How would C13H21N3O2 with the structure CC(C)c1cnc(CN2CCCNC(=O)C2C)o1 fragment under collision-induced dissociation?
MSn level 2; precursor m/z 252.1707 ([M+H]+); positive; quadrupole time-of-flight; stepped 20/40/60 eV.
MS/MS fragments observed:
BEGIN PEAKS
> [70.066, 16.3] C4H8N+
> [79.055, 2.5] C6H7+
> [80.050, 4.1] C5H6N+
> [81.058, 4.1] C5H7N+
> [82.065, 11.0] C5H8N+
> [84.081, 12.4] C5H10N+
> [94.066, 5.6] C6H8N+
> [96.081, 7.5] C6H10N+
> [112.076, 5.1] C6H10NO+
> [113.108, 100.0] C6H13N2+
> [124.076, 55.9] C7H10NO+
> [141.103, 14.8] C7H13N2O+
> [167.118, 68.5] C9H15N2O+
> [181.134, 19.9] C10H17N2O+
> [224.176, 35.7] C12H22N3O+
> [252.171, 5.9] C13H22N3O2+
END PEAKS
CCS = 158.0
